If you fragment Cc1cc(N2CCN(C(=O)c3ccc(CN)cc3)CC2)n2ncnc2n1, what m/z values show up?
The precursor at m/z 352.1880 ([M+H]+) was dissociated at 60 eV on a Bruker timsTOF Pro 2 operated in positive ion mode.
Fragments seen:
[77.039,15] [79.055,13] [89.039,61] [91.055,25] [105.034,62] [106.066,28] [109.052,29] [116.050,23] [118.042,14] [133.077,6] [134.061,100] [162.078,10] [174.092,18] [176.094,16] [187.100,20] [203.119,18]
CCS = 180.4
